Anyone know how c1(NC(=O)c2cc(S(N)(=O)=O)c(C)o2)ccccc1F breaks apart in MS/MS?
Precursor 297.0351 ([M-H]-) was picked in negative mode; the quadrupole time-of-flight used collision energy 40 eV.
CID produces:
peak_mz,norm. int.
61.9712,13
63.9633,6
77.9659,12
79.9817,100
81.0340,2
110.0427,2
168.0464,21
Collision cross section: 169.8
